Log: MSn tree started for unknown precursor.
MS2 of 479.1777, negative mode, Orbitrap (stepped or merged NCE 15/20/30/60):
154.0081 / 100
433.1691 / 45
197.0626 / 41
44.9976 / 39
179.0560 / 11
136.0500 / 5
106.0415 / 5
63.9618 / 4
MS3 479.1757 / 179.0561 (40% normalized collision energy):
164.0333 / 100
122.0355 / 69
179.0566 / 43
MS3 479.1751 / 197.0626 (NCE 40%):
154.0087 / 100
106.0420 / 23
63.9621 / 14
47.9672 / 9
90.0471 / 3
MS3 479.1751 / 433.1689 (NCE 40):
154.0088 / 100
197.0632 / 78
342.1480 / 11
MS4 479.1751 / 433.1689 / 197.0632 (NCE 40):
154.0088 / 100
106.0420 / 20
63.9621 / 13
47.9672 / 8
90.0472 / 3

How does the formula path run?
C22H28FN4O5S-, minus CH2O2 gives C21H26FN4O3S-, minus C11H13FN4O gives C10H13O2S-
What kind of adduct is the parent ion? [M+HCOO]-. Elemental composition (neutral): C21H27FN4O3S. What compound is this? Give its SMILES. CC(C)S(=O)(=O)c1ccc(CC(=O)NCC2CCN(c3ncc(F)cn3)CC2)cc1.
